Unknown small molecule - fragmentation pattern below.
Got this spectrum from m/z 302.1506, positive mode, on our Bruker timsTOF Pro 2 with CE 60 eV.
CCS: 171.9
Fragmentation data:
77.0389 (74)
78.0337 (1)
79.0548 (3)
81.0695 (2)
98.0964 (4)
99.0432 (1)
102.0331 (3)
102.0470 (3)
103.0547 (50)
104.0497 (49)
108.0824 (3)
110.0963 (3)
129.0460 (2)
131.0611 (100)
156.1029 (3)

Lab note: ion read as [M+H]+, so M = 302.1506 - 1.0073 = 301.1433 Da.
Formula: C16H19N3O3, +2.3 ppm, RDBE 9 (one of 30 candidates at 10 ppm).
Interpreting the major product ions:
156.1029 C8H14NO2+, loss of C8H6N2O
131.0611 C8H7N2+, loss of C8H13NO3
110.0963 C7H12N+, loss of C9H8N2O3
104.0497 C7H6N+, loss of C9H14N2O3
98.0964 C6H12N+, loss of C10H8N2O3
79.0548 C6H7+, loss of C10H13N3O3
77.0389 C6H5+, loss of C10H15N3O3; phenyl
Fragment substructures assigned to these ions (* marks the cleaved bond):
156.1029 *C(=O)C1CCCN(C(*)=O)C1C
131.0611 *Cn1ncc2ccccc21
98.0964 *C1CCCN(*)C1C
With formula C16H19N3O3, the structure that explains the spectrum is CC1C(C(=O)O)CCCN1C(=O)Cn1ncc2ccccc21.
